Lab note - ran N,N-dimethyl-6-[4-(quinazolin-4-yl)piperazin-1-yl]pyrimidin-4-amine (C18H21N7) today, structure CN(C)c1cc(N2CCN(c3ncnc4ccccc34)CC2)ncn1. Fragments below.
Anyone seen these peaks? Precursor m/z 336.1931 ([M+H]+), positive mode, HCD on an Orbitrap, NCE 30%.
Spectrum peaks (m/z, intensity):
165.1134   0.262; 172.0869   0.385; 191.1290   1.000; 192.1244   0.091; 336.1929   0.377
